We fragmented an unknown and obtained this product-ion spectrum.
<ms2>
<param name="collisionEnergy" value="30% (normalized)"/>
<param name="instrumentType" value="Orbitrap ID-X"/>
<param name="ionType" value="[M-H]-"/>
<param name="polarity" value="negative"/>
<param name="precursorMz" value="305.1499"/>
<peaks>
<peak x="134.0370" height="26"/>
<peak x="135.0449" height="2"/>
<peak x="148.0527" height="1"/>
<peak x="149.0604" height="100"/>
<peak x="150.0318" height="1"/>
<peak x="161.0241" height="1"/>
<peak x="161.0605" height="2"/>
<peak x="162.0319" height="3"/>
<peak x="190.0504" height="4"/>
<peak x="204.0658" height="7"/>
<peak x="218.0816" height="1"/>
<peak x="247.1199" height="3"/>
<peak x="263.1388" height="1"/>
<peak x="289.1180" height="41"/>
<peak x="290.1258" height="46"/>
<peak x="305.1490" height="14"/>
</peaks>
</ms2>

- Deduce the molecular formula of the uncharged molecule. C16H22N2O4
- Proposed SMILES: C(CCNC(C)=O)CNC(=O)C=Cc1ccc(O)c(OC)c1
- Identify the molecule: (E)-N-(4-acetamidobutyl)-3-(4-hydroxy-3-methoxyphenyl)prop-2-enamide
